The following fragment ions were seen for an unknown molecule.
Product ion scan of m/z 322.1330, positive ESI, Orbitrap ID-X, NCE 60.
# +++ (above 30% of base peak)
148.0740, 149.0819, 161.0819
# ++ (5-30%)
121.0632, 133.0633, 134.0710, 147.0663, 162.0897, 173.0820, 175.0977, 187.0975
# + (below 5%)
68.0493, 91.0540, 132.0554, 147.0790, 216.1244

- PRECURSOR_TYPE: [M+H]+
- Proposed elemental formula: C14H19N5O2S
- Identify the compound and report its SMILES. Cn1ccc2c(N3CCN(S(=O)(=O)C4CC4)CC3)ncnc21
